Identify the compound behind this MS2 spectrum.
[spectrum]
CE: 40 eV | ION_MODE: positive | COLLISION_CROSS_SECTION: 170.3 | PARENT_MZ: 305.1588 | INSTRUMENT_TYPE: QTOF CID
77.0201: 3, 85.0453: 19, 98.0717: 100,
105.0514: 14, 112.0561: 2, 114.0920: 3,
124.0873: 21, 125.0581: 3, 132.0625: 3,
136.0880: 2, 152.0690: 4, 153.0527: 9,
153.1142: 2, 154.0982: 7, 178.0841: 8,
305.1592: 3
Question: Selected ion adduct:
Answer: [M+H]+
Question: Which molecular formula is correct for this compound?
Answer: C13H19F3N4O
Question: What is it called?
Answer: 1-[3-(3,5-dimethyl-1H-1,2,4-triazol-1-yl)azetidin-1-yl]-4,4,4-trifluoro-3,3-dimethylbutan-1-one
Question: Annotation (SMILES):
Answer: Cc1nc(C)n(C2CN(C(=O)CC(C)(C)C(F)(F)F)C2)n1
